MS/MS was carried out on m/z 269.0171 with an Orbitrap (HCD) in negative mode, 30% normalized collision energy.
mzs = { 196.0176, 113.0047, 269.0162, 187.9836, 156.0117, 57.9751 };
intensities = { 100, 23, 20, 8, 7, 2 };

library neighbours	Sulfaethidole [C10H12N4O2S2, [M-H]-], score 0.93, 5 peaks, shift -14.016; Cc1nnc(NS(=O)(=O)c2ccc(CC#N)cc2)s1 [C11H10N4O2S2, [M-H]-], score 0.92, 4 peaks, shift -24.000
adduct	[M-H]-
neutral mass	270.0245
candidate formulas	C9H10N4O2S2 (-0.5 ppm), C10H16Cl2O2S (-1.6 ppm), C7H12FN2O4PS (+1.6 ppm), C8H14O6S2 (+4.4 ppm); 23 CHNOPSFCl formulas within 5 ppm
formula	C9H10N4O2S2
rdbe	7
class	Benzenoids > Benzene and substituted derivatives > Benzenesulfonamides
name	sulfamethizole
smiles	Cc1nnc(NS(=O)(=O)c2ccc(N)cc2)s1
